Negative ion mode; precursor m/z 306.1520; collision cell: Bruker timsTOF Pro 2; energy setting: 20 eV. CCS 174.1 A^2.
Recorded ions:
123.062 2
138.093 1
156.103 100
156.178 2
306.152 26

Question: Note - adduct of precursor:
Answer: [M-H]-
Question: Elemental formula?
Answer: C17H22FNO3
Question: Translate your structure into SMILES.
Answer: CC(C(=O)N1CCCCC1CCC(=O)O)c1cccc(F)c1
